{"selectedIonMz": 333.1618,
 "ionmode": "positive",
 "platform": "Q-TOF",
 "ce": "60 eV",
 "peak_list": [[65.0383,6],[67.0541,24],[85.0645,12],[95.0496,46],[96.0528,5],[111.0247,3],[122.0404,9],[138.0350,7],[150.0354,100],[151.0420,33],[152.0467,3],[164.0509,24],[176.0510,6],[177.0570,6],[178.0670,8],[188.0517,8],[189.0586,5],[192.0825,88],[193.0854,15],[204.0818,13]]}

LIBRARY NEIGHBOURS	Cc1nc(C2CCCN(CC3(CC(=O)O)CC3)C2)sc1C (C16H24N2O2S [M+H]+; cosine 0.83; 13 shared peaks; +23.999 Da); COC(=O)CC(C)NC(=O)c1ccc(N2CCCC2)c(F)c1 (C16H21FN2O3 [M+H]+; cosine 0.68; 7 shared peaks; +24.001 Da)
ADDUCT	[M+H]+
FORMULA	C18H21FN2O3
SMILES	O=C(N1CCCC(c2nc3ccc(F)cc3o2)C1)C1(O)CCCC1
NAME	1-[3-(6-fluoro-1,3-benzoxazol-2-yl)piperidine-1-carbonyl]cyclopentan-1-ol
